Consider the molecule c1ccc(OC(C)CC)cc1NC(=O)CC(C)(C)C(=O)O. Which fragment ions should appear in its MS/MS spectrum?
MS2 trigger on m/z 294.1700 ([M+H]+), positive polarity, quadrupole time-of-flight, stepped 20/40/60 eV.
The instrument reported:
SMALL PEAKS: 294.1672. MID-SIZE PEAKS: 65.0383 80.0495 81.0338 101.0601 166.1232 206.1541 220.0973 248.1645. BIG PEAKS: 93.0337 108.0448 110.0602 136.0400 150.0915 192.1025 276.1601.
CCS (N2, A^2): 177.4
